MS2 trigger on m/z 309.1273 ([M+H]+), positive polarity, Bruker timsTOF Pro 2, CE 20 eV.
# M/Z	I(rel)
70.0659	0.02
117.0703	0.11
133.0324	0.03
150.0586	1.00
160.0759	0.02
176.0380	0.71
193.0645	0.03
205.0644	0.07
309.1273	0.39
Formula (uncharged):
C15H20N2O3S
Structure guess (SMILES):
CS(=O)(=O)C1CCN(C(=O)NCC2Cc3ccccc32)C1
